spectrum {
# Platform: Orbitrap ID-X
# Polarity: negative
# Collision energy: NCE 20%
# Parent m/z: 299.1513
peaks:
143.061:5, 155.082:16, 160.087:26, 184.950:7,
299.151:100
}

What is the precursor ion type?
[M-H]-
Formula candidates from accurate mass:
C16H20N4O2 (-0.2 ppm), C9H20N10S (-2.4 ppm), C11H21ClN8 (+2.7 ppm); 14 CHNOPSFCl formulas within 5 ppm
What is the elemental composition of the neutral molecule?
C16H20N4O2
Structure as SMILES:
CC(NC(=O)C1CCN(C)C(=O)C1)c1nc2ccccc2[nH]1
Best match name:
N-[(1S)-1-(1H-1,3-benzodiazol-2-yl)ethyl]-1-methyl-2-oxopiperidine-4-carboxamide
